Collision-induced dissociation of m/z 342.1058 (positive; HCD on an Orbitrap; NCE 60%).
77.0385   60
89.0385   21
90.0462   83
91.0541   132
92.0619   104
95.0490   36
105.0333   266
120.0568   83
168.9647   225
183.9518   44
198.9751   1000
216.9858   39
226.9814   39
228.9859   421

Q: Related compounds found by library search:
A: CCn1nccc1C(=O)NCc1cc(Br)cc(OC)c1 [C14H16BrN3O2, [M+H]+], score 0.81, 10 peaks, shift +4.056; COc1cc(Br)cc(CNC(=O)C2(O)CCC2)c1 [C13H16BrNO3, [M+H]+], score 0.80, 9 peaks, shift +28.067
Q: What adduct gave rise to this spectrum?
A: [M+H]+
Q: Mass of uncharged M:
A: 341.0990
Q: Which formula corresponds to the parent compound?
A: C16H24BrNO2
Q: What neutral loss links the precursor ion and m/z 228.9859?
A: C7H15N
Q: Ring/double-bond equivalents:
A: 5
Q: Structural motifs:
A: methoxy, secondary amine, benzene ring, aryl bromide
Q: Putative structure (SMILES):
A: COc1cc(OC)c(CNC2CCCCCC2)cc1Br
